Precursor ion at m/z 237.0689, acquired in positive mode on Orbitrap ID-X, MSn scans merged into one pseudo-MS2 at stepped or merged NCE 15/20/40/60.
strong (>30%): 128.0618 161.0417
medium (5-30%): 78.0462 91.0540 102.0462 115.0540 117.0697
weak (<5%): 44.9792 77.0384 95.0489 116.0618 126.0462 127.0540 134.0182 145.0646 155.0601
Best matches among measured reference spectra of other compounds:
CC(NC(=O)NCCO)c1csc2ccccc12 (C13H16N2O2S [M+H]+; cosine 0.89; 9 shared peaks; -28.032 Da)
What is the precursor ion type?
[M+H]+
What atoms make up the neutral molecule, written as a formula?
C11H12N2O2S
Q: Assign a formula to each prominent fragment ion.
161.0417 C10H9S+
Assign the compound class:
1-benzothiophenes
List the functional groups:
urea; benzene ring; thiophene
Inferred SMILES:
CC(c1cc2ccccc2s1)N(O)C(N)=O
Assigned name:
Zileuton
